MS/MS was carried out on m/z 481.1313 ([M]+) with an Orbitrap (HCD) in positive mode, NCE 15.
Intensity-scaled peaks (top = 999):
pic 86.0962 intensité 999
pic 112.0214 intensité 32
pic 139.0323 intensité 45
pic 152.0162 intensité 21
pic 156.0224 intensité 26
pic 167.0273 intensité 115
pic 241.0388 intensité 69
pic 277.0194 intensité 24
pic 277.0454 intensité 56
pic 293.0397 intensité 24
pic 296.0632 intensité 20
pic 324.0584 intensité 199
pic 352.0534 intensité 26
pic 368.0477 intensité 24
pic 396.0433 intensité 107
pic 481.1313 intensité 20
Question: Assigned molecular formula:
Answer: C19H25N6O5S2+
Question: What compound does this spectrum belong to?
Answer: cefepime
Question: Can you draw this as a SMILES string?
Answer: CON=C(C(=O)NC1C(=O)N2C(C(=O)O)=C(C[N+]3(C)CCCC3)CSC12)c1csc(N)n1
